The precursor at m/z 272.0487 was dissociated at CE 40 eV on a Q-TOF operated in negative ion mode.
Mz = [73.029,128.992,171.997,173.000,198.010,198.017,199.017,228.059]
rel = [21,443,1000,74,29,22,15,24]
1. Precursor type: [M-H]-
2. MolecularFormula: C12H13ClFNO3
3. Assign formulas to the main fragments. 171.997 C7H4ClFNO-, 128.992 C6H3ClF-
4. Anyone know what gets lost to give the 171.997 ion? C5H8O2
5. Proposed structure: C(C)(C(=O)O)C(C)NC(=O)c1ccc(F)c(Cl)c1
